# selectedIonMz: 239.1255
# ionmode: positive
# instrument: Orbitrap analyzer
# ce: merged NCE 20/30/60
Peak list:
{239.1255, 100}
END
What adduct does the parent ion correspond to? [M+Na]+. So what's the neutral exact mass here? 216.1362. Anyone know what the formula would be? C11H20O4.
